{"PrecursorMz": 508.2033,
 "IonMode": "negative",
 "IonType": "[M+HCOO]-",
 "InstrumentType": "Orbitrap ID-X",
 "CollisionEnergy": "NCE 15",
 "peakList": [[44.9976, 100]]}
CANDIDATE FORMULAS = C22H30FN5O3S (-0.5 ppm), C18H33ClF3N3O5 (-2.1 ppm), C15H36ClFN7O2PS (-2.2 ppm), C18H39Cl2N3O4S (+2.7 ppm), C21H35Cl2F4NO (+4.1 ppm); 85 CHNOPSFCl formulas within 5 ppm
FORMULA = C22H30FN5O3S
SMILES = Cc1nn(-c2ccc(F)cc2)c(C)c1S(=O)(=O)N1CCC(C(=O)N2CCN(C)CC2)CC1
NAME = 1-(1-{[1-(4-FLUOROPHENYL)-3,5-DIMETHYL-1H-PYRAZOL-4-YL]SULFONYL}PIPERIDINE-4-CARBONYL)-4-METHYLPIPERAZINE
